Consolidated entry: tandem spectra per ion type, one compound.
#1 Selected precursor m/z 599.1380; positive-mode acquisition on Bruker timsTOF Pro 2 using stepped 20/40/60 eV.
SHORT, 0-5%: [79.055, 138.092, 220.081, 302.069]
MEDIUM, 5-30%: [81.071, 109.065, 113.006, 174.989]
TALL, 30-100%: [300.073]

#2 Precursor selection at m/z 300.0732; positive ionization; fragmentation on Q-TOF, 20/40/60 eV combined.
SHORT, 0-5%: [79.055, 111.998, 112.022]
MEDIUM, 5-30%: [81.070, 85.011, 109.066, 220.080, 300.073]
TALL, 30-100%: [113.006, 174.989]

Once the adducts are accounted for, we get 299.0654 from 599.1380 as [2M+H]+, 299.0659 from 300.0732 as [M+H]+.
Question: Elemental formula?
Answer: C13H17NO3S2
Question: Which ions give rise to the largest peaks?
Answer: from the [M+H]+ precursor, 220.080 C12H14NOS+; 174.989 C6H7O2S2+; 109.066 C7H9O+; 85.011 C4H5S+; 81.070 C6H9+
Question: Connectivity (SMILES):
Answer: CS(=O)(=O)c1ccc(CNC(=O)C2CC2C2CC2)s1
